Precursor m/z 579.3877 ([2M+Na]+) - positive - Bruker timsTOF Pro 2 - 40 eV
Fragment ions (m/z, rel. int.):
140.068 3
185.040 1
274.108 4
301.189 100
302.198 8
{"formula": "C16H26N2O2", "smiles": "C1C2CCC1C(CC(=O)N1CCC(NC(C)=O)CC1)C2"}
